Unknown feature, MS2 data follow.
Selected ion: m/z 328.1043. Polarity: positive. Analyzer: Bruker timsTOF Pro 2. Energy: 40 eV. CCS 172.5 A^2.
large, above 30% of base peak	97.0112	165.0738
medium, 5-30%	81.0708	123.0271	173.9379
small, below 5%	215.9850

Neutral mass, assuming [M+H]+: 328.1043 - 1.0073 = 327.0970 Da.
10 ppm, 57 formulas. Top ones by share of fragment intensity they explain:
C11H18FNO9 +1.4 ppm, 90%
C15H21NO3S2 +2.3 ppm, 90%
C12H14FN5O5 -2.7 ppm, 90%
C13H18N3O5P -4.2 ppm, 90%
C14H17NO8 +4.9 ppm, 90%
The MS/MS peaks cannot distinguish C15H21NO3S2 from C14H17NO8. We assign C15H21NO3S2 (+2.3 ppm error, RDBE 6).
MS2 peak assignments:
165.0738 C10H13S+, loss of C5H9NO3S
123.0271 C7H7S+, loss of C8H15NO3S
97.0112 C5H5S+, loss of C10H17NO3S
81.0708 C6H9+, loss of C9H13NO3S2
Explained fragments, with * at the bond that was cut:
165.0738 *C1(c2cccs2)CCCCC1
81.0708 *C1(*)CCCCC1
The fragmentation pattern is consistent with CS(=O)(=O)C1CN(C(=O)C2(c3cccs3)CCCCC2)C1, formula C15H21NO3S2.
